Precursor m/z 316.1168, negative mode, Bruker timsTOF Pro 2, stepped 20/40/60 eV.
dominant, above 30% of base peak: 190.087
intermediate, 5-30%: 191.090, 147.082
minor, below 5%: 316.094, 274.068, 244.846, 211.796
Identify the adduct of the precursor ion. [M-H]-. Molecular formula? C15H18F3NO3. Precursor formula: C15H17F3NO3-. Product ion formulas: 190.087 C11H12NO2-; 147.082 C10H11O-. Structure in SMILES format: c1c(C)c(C)cc2c1OC(C(=O)NCCC(O)C(F)(F)F)C2.
